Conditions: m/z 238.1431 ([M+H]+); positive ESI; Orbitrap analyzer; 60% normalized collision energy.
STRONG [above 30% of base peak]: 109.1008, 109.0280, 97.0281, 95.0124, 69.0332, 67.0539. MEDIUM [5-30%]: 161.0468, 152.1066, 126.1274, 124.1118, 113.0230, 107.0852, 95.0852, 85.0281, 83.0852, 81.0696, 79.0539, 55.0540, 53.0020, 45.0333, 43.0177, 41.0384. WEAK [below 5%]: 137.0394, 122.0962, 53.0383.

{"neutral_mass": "237.1365", "formula": "C13H19NO3", "precursor_ion": "C13H20NO3+", "fragments": "109.1008 C8H13+, 97.0281 C5H5O2+, 95.0124 C5H3O2+, 69.0332 C4H5O+, 67.0539 C5H7+", "groups": "carboxylic acid; amide; pyrrolidine", "smiles": "O=C(O)C1(C(=O)N2CC3CCCCC3C2)CC1"}
